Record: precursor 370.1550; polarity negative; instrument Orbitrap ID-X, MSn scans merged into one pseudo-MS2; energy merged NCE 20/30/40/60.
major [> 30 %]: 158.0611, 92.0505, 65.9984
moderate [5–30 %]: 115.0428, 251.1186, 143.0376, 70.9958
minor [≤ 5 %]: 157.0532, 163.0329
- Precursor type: [M-H]-
- Neutral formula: C23H21N3O2
- Note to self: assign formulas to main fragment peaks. 251.1186 C16H15N2O-, 158.0611 C10H8NO-, 157.0532 C10H7NO-, 143.0376 C9H5NO-, 115.0428 C8H5N-, 92.0505 C6H6N-
- SMILES: CC1(CC(=O)Nc2ccccc2)Nc2ccccc2C(=O)N1c1ccccc1
